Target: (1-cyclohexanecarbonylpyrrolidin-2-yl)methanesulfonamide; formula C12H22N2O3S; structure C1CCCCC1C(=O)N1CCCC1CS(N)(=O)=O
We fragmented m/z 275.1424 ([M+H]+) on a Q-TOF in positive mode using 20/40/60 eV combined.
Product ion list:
m/z 70.065, Int. 14 / m/z 83.086, Int. 58 / m/z 84.081, Int. 12 / m/z 111.081, Int. 7 / m/z 128.107, Int. 7 / m/z 148.043, Int. 17 / m/z 165.070, Int. 100 / m/z 167.067, Int. 5 / m/z 194.154, Int. 4 / m/z 258.116, Int. 7 / m/z 275.143, Int. 14
Ion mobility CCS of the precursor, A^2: 160.0
